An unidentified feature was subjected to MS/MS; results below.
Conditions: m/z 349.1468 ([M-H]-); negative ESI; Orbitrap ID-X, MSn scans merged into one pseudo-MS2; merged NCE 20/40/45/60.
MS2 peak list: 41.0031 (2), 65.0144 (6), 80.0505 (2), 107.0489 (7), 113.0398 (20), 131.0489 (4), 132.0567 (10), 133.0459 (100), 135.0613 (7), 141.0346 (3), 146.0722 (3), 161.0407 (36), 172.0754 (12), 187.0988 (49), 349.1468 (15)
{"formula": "C20H19FN4O", "groups": "amide; benzene ring; pyridine; pyrazole; aryl fluoride", "smiles": "Cc1cc(C)n(-c2ccc(NC(=O)C3CC3c3ccc(F)cc3)cn2)n1"}
